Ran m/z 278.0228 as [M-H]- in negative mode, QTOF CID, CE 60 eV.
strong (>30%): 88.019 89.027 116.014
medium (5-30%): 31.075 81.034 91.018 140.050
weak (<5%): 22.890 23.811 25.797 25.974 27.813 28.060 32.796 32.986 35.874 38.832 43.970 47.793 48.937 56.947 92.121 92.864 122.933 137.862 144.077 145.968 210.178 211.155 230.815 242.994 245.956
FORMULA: C13H10ClNO4
SMILES: Cc1ccc(C(=O)Nc2cc(Cl)cc(C(=O)O)c2)o1
